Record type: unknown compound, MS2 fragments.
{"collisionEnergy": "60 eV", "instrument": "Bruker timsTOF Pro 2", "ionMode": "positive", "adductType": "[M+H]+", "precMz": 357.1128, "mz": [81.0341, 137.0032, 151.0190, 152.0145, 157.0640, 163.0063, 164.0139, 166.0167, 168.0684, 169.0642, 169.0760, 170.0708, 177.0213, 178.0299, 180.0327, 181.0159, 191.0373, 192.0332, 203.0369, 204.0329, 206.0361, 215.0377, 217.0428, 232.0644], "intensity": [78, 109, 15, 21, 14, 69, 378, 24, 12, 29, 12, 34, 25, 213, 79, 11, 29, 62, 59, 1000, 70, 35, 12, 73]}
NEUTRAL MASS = 356.1040
PRECURSOR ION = C18H18ClN4O2+
FRAGMENTS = 204.0329 C10H7ClN3+; 180.0327 C8H7ClN3+; 81.0341 C5H5O+
FORMULA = C18H17ClN4O2
GROUPS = amide, benzene ring, pyrrolidine, furan, pyrimidine, aryl chloride
NAME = 1-(7-chloroquinazolin-4-yl)-N-[(furan-2-yl)methyl]pyrrolidine-2-carboxamide
SMILES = O=C(NCc1ccco1)C1CCCN1c1ncnc2cc(Cl)ccc12
